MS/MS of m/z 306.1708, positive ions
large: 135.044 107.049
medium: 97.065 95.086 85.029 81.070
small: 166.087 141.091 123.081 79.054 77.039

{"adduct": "[M+H]+", "candidate_formulas": "C17H23NO4 (+2.7 ppm), C12H23F4NO3 (+6.9 ppm), C8H22F3N7S (+8.4 ppm); 18 CHNOPSFCl formulas within 10 ppm", "formula": "C17H23NO4", "fragments": "135.044 C8H7O2+; 123.081 C8H11O+; 107.049 C7H7O+; 97.065 C6H9O+; 95.086 C7H11+; 85.029 C4H5O2+; 81.070 C6H9+", "rdbe": "7", "smiles": "CN(Cc1ccc(C(=O)O)cc1)C(=O)CCC1CCCCO1", "instrument": "Bruker timsTOF Pro 2", "collision_energy": "40 eV", "ccs": "177.6"}
